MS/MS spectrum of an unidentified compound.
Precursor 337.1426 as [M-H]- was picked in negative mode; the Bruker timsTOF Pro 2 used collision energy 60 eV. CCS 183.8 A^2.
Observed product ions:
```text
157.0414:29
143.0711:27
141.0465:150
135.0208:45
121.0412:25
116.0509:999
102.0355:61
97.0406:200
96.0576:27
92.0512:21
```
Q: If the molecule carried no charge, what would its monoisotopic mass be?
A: 338.1491
Q: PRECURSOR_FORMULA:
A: C17H17N6O2-
Q: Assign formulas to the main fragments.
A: 141.0465 C9H5N2-; 116.0509 C8H6N-; 102.0355 C7H4N-; 97.0406 C4H5N2O-
Q: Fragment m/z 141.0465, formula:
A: C9H5N2-
Q: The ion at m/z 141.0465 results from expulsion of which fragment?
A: C8H12N4O2
Q: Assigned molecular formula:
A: C17H18N6O2
Q: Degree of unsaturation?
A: 12
Q: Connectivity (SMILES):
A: CCn1ncc(C(=O)NC2CCN(Cc3ccc(C#N)cc3)C2=O)n1
